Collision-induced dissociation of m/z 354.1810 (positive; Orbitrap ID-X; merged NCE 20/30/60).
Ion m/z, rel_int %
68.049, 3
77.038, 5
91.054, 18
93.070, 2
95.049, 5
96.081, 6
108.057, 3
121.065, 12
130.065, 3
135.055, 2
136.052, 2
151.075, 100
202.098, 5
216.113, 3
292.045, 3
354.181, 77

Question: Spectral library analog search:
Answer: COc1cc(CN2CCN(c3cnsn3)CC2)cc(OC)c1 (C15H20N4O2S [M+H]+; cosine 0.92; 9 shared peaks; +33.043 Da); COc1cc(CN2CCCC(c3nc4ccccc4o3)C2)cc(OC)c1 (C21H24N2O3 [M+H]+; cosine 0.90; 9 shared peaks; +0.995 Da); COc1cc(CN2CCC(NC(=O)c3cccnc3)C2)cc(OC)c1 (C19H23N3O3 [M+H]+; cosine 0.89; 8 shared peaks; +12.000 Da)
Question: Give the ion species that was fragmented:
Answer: [M+H]+
Question: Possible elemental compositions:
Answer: C20H23N3O3 (-0.6 ppm), C15H26F3N3OS (-3.2 ppm), C13H20FN9O2 (+3.8 ppm); 21 CHNOPSFCl formulas within 5 ppm
Question: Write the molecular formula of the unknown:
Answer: C20H23N3O3
Question: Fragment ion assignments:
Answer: 151.075 C9H11O2+; 121.065 C8H9O+; 91.054 C7H7+
Question: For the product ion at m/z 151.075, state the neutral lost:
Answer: C11H13N3O
Question: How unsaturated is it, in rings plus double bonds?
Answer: 11
Question: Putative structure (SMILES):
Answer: COc1cc(CN2CCN(c3nc4ccccc4o3)CC2)cc(OC)c1
